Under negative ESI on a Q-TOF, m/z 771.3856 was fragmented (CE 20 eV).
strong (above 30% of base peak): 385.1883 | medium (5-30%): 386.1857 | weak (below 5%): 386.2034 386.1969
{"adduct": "[2M-H]-", "formula": "C20H26N4O4", "fragments": "385.1883 C20H25N4O4-"}
